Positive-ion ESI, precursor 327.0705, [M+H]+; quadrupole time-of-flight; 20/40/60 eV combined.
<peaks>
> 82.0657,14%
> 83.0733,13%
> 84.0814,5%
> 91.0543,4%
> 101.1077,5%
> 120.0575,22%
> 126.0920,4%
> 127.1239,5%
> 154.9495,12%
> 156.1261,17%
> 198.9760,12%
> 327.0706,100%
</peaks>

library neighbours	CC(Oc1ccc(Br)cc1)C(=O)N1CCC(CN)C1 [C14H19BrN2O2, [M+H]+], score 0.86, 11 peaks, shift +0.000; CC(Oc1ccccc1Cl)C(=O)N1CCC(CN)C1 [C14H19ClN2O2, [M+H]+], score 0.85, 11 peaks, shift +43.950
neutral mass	326.0630
formula	C14H19BrN2O2
precursor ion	C14H20BrN2O2+
fragments	156.1261 C8H16N2O+, 120.0575 C8H8O+, 82.0657 C5H8N+
smiles	CC(Oc1cccc(Br)c1)C(=O)N1CCC(CN)C1
